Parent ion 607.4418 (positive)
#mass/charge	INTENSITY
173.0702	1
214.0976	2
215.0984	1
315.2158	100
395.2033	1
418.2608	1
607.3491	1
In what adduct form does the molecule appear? [2M+Na]+
From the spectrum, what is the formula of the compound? C16H28N4O
Label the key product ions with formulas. 315.2158 C16H28N4NaO+
Determine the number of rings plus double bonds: 5
What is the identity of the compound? 3,3,5-trimethyl-N-[3-(1-methyl-1H-1,2,4-triazol-5-yl)propyl]cyclohexane-1-carboxamide
What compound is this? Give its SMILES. CC1CC(C(=O)NCCCc2ncnn2C)CC(C)(C)C1
Instrument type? Bruker timsTOF Pro 2
Collision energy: 60 eV
CCS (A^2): 252.8
